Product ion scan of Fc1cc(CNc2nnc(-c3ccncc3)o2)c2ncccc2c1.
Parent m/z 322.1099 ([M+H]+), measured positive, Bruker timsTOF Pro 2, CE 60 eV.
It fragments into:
strong (>30%): 160.0564 [C10H7FN+]
medium (5-30%): 133.0458 134.0423 140.0506 159.0489 [C10H6FN+]
weak (<5%): 113.0392
Collision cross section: 174.5
